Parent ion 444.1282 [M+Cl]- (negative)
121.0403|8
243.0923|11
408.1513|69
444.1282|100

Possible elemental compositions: C21H20F5N3 (+2.6 ppm), C16H29FN3O4PS (-3.0 ppm), C23H21F2N3O2 (-3.4 ppm), C17H29ClFN3O3S (-3.5 ppm), C13H24F5N5O2S (+4.2 ppm); 68 CHNOPSFCl formulas within 5 ppm. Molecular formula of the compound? C23H21F2N3O2. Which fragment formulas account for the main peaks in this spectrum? 408.1513 C23H20F2N3O2-; 121.0403 C6H5N2O-. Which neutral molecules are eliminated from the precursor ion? ClH (hydrogen chloride) to 408.1513. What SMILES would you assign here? Cc1cc(CNC(=O)c2cncc(C(=O)NCc3ccc(F)c(C)c3)c2)ccc1F. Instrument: Orbitrap ID-X. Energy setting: NCE 20/30/60 merged.
